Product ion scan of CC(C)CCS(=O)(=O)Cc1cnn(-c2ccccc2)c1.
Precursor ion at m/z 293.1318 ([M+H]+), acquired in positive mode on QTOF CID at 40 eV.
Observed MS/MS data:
Short:
104.0502
Medium:
81.0452
Tall:
130.0656 157.0767 158.0843
